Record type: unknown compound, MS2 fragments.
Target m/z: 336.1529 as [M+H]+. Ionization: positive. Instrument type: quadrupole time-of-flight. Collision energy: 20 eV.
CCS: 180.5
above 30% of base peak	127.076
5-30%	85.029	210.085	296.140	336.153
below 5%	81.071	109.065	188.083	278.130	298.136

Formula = C17H19F2N3O2
Groups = amide; benzene ring; pyrazole
Smiles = C1(CCC(=O)Nc2cnn(-c3ccccc3)c2C(F)F)CCCO1
